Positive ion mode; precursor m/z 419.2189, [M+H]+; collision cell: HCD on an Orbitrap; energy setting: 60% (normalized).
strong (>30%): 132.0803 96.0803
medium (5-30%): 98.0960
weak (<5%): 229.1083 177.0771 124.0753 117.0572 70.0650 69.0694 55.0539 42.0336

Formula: C23H26N6O2
Smiles: c12ccccc1CCN2C(=O)CN1CCC(Oc2ncc(-c3cnn(C)c3)cn2)CC1
